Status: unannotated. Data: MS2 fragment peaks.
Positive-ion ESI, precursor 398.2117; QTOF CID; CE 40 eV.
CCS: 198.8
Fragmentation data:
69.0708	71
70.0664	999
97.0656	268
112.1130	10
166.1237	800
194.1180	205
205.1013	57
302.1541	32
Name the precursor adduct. [M+H]+
What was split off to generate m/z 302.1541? C6H8O
List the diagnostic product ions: 70.0664 = pyrrolinium (proline/pyrrolidine immonium)
Give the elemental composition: C19H31N3O4S
Groups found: amide, sulfonamide, pyrrolidine
Please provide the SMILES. O=C(C1CCCN1C(=O)C1CCCC1)N1CC(S(=O)(=O)NC2CCCC2)C1
